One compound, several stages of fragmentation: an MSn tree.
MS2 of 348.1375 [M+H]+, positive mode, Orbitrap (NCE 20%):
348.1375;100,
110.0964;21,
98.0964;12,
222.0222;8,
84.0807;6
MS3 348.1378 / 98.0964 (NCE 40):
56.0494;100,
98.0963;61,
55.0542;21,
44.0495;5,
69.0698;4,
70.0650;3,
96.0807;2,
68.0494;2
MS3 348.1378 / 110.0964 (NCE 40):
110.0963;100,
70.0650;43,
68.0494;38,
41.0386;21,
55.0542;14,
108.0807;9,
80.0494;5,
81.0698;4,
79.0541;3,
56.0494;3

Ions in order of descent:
C17H22N3O3S+, minus C11H10N2O3S gives C6H12N+
C17H22N3O3S+, minus C10H10N2O3S gives C7H12N+
Question: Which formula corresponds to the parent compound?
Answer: C17H21N3O3S
Question: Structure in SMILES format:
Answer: Cc1nc(-c2ccc(S(=O)(=O)N3CC(N4CCCC4)C3)cc2)co1
